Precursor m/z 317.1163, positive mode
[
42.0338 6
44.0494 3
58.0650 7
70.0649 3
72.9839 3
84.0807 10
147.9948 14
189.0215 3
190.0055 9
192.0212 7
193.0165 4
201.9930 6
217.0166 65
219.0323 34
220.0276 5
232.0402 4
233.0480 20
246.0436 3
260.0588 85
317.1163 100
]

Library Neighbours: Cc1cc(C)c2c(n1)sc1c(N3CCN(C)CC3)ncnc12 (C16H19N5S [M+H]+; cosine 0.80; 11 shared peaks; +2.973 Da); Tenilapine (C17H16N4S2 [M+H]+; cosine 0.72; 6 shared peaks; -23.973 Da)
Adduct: [M+H]+
Neutral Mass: 316.1091
Formula: C16H17ClN4O
Fragments: 260.0588 C13H11ClN3O+; 219.0323 C11H8ClN2O+; 217.0166 C11H6ClN2O+; 84.0807 C5H10N+; 58.0650 C3H8N+
Name: H4 Receptor antagonist 1
Smiles: Cc1nc(N2CCN(C)CC2)c2oc3ccc(Cl)cc3c2n1
Instrument: Orbitrap ID-X, MSn scans merged into one pseudo-MS2
Collision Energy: stepped or merged NCE 20/40/60
